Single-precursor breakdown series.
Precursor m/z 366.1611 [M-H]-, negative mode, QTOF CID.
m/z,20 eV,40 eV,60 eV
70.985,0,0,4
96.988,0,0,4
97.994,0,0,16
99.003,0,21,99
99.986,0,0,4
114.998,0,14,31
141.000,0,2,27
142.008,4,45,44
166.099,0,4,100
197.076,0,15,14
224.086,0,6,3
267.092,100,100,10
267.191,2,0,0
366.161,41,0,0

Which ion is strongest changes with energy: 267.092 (C11H15N4O2S-) at the low end, 166.099 (C8H12N3O-) at the high end.
Q: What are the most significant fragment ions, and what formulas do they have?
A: 267.092 C11H15N4O2S-, 197.076 C9H13N2OS-, 166.099 C8H12N3O-, 142.008 C4H4N3OS-, 99.003 C3H3N2S-, 97.994 C3H2N2S-
Q: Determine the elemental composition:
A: C16H25N5O3S
Q: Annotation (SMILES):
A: CC(C)CNC(=O)N1CCCC(CC(=O)Nc2ncc(C(N)=O)s2)C1
Q: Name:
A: 3-{[(5-carbamoyl-1,3-thiazol-2-yl)carbamoyl]methyl}-N-(2-methylpropyl)piperidine-1-carboxamide
